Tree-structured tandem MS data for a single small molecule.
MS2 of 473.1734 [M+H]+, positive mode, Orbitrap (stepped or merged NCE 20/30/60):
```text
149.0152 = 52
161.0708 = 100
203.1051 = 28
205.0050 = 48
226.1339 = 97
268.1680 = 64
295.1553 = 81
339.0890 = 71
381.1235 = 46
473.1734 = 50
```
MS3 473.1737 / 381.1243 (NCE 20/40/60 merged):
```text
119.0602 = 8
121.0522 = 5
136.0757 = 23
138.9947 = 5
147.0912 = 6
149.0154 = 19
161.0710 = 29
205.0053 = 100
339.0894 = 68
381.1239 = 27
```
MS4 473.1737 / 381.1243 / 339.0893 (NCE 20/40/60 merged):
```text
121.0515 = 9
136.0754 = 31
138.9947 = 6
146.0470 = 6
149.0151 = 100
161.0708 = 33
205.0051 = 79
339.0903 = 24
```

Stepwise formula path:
C27H26ClN4O2+, minus C6H6N gives C21H20ClN3O2+, minus C2H4N gives C19H16ClN2O2+
formula	C27H25ClN4O2
class	Benzenoids > Benzene and substituted derivatives > Anilides
smiles	O=C(c1ccc(-c2ccc(Cl)cc2)o1)N(Cc1ccccn1)c1ccc(N2CCNCC2)cc1
name	MK2-IN-1
